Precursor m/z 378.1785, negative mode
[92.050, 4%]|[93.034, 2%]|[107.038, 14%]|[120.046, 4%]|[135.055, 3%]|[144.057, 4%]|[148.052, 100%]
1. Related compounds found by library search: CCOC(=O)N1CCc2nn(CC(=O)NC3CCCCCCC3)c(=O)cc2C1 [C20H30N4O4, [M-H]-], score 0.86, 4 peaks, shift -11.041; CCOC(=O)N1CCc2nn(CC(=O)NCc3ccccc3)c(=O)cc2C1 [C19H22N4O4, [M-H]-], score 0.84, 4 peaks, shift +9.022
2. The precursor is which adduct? [M-H]-
3. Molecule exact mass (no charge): 379.1856
4. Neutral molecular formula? C17H25N5O5
5. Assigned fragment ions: 148.052 C7H6N3O-, 144.057 C8H6N3-, 135.055 C7H7N2O-, 120.046 C7H6NO-
6. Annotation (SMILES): CCNC(=O)NC(=O)Cn1nc2c(cc1=O)CN(C(=O)OC(C)(C)C)CC2
7. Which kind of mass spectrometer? Bruker timsTOF Pro 2
8. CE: 60 eV
9. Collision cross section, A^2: 204.4
